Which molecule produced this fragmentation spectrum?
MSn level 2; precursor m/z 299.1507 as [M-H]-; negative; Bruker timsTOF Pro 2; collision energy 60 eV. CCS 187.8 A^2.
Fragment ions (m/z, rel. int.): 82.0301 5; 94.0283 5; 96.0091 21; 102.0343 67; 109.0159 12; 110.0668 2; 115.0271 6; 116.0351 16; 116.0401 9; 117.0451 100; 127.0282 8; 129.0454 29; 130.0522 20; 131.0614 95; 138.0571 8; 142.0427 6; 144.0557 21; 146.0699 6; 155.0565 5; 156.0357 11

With [M-H]- as the ion type, we get M = 299.1507 + 1.0073 = 300.1580.
Filtering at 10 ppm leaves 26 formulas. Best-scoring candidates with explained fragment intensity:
C16H20N4O2 -2.2 ppm, 89%
C9H17FN10O +3.0 ppm, 84%
C9H20N10S -4.4 ppm, 82%
C13H21FN4O3 -6.0 ppm, 86%
C14H25N2O3P -7.7 ppm, 89%
Candidate C16H20N4O2 preferred (-2.2 ppm, RDBE 9); candidates such as C14H25N2O3P achieve the same coverage only with more heteroatom kinds.
Fragment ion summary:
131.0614 C8H7N2-, loss of C8H12N2O2
129.0454 C8H5N2-, loss of C8H14N2O2
117.0451 C7H5N2-, loss of C9H14N2O2
102.0343 C7H4N-, loss of C9H15N3O2
96.0091 C4H2NO2-, loss of C12H17N3
Matched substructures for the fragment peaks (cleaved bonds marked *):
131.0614 *c1nc2ccccc2n1C
129.0454 *c1nc2ccccc2n1C
117.0451 *c1nc2ccccc2n1*
Compound: C1(C(=O)NCc2nc3ccccc3n2C)CC(=O)N(CC)C1; Formula: C16H20N4O2
